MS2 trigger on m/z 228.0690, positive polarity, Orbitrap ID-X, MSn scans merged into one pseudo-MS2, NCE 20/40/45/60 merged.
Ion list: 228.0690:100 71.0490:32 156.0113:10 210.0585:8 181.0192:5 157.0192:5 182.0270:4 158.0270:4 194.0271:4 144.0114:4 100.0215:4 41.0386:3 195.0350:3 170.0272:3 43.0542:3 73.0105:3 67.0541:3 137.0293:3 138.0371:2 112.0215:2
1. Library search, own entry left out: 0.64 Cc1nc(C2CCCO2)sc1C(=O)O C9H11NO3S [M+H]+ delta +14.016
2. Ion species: [M+H]+
3. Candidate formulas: C10H13NO3S (+0.5 ppm), C8H7F2N5O (-0.6 ppm), C11H6FN5 (+4.4 ppm), C7H14FNO4S (-4.6 ppm); 7 CHNOPSFCl formulas within 5 ppm
4. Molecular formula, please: C10H13NO3S
5. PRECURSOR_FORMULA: C10H14NO3S+
6. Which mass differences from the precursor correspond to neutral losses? H2O (water) to 210.0585
7. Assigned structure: Cc1nc(C2CCCOC2)sc1C(=O)O
